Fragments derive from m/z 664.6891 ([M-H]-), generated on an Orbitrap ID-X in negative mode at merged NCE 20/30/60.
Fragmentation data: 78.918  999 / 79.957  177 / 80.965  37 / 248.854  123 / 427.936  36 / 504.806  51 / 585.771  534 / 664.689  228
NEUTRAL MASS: 665.6982
NEUTRAL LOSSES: Br (a bromine radical) to 585.771
DIAGNOSTIC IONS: 79.957 = SO3 radical anion; 78.918 = bromide
FORMULA: C19H10Br4O5S
NAME: Bromophenol blue
SMILES: O=S1(=O)OC(c2cc(Br)c(O)c(Br)c2)(c2cc(Br)c(O)c(Br)c2)c2ccccc21
